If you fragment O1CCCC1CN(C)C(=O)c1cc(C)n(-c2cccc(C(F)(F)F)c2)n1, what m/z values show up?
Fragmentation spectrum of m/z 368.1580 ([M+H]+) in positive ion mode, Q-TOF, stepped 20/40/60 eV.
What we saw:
155.0613	5
156.0687	6	C10H8N2+
184.0419	3
205.0584	8
210.0409	2	C10H5F3N2+
253.0598	100	C12H8F3N2O+
284.1020	5	C13H13F3N3O+
368.1604	74	C18H21F3N3O2+
Ion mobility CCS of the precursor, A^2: 188.4
